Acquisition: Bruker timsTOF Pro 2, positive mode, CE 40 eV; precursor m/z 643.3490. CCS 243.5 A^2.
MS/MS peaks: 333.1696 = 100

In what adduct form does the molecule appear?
[2M+Na]+
Give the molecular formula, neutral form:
C18H22N4O
